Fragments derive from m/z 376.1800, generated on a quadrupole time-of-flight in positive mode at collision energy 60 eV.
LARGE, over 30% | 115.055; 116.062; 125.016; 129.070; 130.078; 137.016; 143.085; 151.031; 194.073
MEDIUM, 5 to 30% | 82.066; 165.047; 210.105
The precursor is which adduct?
[M+H]+
What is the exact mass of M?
375.1714
Which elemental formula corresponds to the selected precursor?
C20H27ClN3O2+
Assign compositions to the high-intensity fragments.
151.031 C9H8Cl+, 130.078 C10H10+, 125.016 C7H6Cl+, 116.062 C9H8+, 115.055 C9H7+
What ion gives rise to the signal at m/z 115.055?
C9H7+
Which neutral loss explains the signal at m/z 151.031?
C11H19N3O2
Informative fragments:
125.016 = chlorobenzyl
So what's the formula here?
C20H26ClN3O2
What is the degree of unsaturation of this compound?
9
Key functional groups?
urea; benzene ring; piperidine; aryl chloride
Putative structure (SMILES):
C1CC(C)(c2ccc(Cl)cc2)CCN1C(=O)NCCc1c(C)noc1C
